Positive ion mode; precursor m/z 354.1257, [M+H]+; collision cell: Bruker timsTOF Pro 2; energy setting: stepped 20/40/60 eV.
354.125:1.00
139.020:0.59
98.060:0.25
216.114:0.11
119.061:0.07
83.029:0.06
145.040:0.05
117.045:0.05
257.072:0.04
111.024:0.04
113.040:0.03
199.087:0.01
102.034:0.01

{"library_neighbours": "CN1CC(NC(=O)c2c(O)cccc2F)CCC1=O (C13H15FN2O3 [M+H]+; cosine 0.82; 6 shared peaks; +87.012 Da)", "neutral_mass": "353.1176", "candidate_formulas": "C17H21FNO4P (-2.3 ppm), C19H16FN3O3 (+2.4 ppm), C16H20ClF4NO (+4.2 ppm), C11H20FN5O5S (+4.3 ppm), C9H20FN9OS2 (-9.1 ppm); 85 CHNOPSFCl formulas within 10 ppm", "formula": "C19H16FN3O3", "precursor_ion": "C19H17FN3O3+", "smiles": "CCc1cc(=O)[nH]c(-c2cccc(NC(=O)c3ccc(O)cc3F)c2)n1"}
